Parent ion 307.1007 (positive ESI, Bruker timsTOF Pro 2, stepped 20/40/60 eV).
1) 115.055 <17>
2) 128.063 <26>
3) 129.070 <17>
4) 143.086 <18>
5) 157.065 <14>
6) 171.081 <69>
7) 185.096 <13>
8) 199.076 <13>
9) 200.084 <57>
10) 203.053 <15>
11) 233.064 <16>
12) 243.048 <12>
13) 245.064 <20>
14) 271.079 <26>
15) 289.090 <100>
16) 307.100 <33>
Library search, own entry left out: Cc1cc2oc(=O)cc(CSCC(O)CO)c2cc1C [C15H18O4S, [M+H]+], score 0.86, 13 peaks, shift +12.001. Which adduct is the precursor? [M+H]+. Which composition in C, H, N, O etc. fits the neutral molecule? C16H18O4S. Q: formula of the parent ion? C16H19O4S+. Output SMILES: C1CCc2cc3oc(=O)cc(CSCC(O)CO)c3cc21.
